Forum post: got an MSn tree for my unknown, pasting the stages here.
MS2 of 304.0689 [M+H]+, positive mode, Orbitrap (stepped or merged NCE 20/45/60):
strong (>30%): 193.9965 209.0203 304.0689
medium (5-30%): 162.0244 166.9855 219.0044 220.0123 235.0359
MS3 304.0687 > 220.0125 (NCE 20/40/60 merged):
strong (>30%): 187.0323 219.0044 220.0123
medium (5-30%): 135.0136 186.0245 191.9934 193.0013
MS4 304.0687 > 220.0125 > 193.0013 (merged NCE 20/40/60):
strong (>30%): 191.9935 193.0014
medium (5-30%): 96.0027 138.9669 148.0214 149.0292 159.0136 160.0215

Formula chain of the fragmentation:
C13H14N5S2+ -(C3H6N3)-> C10H8N2S2+ -(CHN)-> C9H7NS2+
Question: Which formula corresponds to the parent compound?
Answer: C13H13N5S2
Question: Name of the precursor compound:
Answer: 4-(methylsulfanyl)-2-[3-(2H-1,2,3-triazol-2-yl)azetidin-1-yl]-1,3-benzothiazole
Question: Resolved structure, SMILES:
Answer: CSc1cccc2sc(N3CC(n4nccn4)C3)nc12
